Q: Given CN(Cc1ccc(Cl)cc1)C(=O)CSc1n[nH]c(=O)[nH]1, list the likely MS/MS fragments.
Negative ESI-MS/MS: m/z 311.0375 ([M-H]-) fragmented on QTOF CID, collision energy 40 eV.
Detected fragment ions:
72.987 = 9, 84.020 = 3 "C2H2N3O-", 84.987 = 43, 112.982 = 95 "C3HN2OS-", 114.985 = 100, 115.993 = 74 "C2H2N3OS-", 127.992 = 43 "C3H2N3OS-", 128.973 = 3, 128.977 = 14, 155.987 = 36 "C4H2N3O2S-"
